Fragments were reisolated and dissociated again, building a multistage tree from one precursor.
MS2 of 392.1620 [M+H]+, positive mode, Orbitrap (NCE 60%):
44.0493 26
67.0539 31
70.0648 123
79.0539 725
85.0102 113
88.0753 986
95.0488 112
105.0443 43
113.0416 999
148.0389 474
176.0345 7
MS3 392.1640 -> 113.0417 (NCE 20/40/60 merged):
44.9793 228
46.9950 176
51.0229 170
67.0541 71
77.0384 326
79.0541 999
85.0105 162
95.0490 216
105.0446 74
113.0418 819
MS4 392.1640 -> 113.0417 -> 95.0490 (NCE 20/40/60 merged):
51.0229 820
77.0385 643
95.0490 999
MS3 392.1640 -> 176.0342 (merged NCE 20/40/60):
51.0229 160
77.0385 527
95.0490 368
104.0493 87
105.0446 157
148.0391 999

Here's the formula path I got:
C19H26N3O4S+ -(C13H17N3O4)-> C6H9S+
C19H26N3O4S+ -(C10H20N2OS)-> C9H6NO3+
formula: C19H25N3O4S
smiles: O=C(Cn1c(=O)oc2ccccc21)NCC1(N2CCOCC2)CCSCC1
